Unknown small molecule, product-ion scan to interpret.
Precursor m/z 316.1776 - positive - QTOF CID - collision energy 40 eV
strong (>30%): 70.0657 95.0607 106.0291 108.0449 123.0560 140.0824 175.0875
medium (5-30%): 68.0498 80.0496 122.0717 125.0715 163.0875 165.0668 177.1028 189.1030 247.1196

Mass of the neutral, [M+H]+ basis: 316.1776 - 1.0073 = 315.1703 Da
Of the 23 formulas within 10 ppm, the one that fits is C16H21N5O2 (+2.5 ppm, RDBE 9).
The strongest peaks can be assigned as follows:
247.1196 C12H15N4O2+, loss of C4H7N
175.0875 C10H11N2O+, loss of C6H11N3O
140.0824 C6H10N3O+, loss of C10H12N2O
123.0560 C6H7N2O+, loss of C10H15N3O
122.0717 C6H8N3+, loss of C10H14N2O2
108.0449 C6H6NO+, loss of C10H16N4O
106.0291 C6H4NO+, loss of C10H18N4O
95.0607 C5H7N2+, loss of C11H15N3O2
70.0657 C4H8N+, loss of C12H14N4O2; pyrrolinium (proline/pyrrolidine immonium)
Annotated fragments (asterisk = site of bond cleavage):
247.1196 *Oc1cnccc1CNC(=O)Cn1cc(C)cn1
175.0875 *Cc1ccncc1OC1CCNC1
140.0824 *NC(=O)Cn1cc(C)cn1
123.0560 *C(=O)Cn1cc(C)cn1
Confirmed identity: 2-(4-methyl-1H-pyrazol-1-yl)-N-({3-[(3S)-pyrrolidin-3-yloxy]pyridin-4-yl}methyl)acetamide, C16H21N5O2, Cc1cnn(CC(=O)NCc2ccncc2OC2CCNC2)c1
